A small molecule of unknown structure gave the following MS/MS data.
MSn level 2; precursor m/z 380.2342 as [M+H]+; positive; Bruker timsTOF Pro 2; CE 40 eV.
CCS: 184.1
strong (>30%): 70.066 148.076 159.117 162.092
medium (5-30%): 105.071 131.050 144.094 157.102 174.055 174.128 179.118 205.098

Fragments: 162.092 C10H12NO+, 159.117 C12H15+, 157.102 C12H13+, 148.076 C9H10NO+, 70.066 C4H8N+
Formula: C23H29N3O2
Groups: amide; urea; benzene ring; pyrrolidine
Smiles: CNC(=O)c1cccc(CCNC(=O)N2CCCC2c2c(C)cccc2C)c1
